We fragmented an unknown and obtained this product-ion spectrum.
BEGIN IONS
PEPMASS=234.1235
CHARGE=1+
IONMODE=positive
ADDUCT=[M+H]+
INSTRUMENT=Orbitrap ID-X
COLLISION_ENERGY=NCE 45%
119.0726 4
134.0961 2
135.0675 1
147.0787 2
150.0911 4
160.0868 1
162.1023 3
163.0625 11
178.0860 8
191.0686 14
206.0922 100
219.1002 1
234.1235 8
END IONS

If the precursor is [M+H]+, then M = 234.1235 - 1.0073 = 233.1162 Da.
Accurate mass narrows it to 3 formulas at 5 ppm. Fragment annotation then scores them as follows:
C12H15N3O2 -0.9 ppm, 100%
C7H16ClN7 +2.8 ppm, 0%
C7H15F4N3O +4.7 ppm, 0%
In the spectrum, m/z 162.1023 is attributed to C9H12N3+ from C12H15N3O2, which C7H16ClN7 cannot reproduce.
Chosen: C12H15N3O2. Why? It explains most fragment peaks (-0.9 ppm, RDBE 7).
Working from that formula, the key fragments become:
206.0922 C10H12N3O2+, loss of ethylene (C2H4)
191.0686 C9H9N3O2+, loss of C3H7
Conclusion: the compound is CCc1cc(C(=O)O)c2c(C)nn(CC)c2n1, formula C12H15N3O2.
Similar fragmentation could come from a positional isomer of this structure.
